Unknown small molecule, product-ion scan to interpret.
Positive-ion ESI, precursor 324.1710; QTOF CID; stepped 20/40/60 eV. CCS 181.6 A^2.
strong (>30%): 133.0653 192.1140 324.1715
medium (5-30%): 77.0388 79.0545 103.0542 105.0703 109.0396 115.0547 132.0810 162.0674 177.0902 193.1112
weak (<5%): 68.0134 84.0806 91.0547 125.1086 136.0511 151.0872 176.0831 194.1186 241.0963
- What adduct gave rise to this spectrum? [M+H-H2O]+
- Write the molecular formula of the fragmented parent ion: C19H22N3O2+
- Neutral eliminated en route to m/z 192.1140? C9H8O
- Give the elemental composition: C19H23N3O3
- Top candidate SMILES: Cc1nc(C(C)(C)C)[nH]c(=O)c1C(=O)NC1c2ccccc2CC1O
